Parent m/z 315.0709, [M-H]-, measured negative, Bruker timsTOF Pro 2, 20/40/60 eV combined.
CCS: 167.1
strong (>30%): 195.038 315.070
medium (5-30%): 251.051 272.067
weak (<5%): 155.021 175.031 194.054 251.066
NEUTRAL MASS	316.0772
FORMULA	C15H10F2N4O2
RDBE	12
GROUPS	amide, benzene ring, pyridine, pyrimidine
SMILES	NC(=O)c1cncc(Oc2nc(C(F)F)nc3ccccc23)c1
